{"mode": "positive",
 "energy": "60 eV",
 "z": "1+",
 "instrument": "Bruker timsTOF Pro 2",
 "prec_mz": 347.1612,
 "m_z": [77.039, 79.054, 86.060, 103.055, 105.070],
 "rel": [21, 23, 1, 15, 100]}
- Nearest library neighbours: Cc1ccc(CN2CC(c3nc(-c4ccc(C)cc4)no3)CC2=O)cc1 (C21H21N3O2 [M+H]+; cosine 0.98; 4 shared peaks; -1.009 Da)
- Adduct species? [M+H]+
- Formula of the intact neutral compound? C18H22N2O5
- Label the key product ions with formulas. 105.070 C8H9+; 79.054 C6H7+; 77.039 C6H5+
- Which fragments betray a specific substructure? 77.039 = phenyl
- Canonical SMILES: c1(CN2CC(C(=O)N3CCOC(C(=O)O)C3)CC2=O)ccc(C)cc1
- Which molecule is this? 4-{1-[(4-methylphenyl)methyl]-5-oxopyrrolidine-3-carbonyl}morpholine-2-carboxylic acid
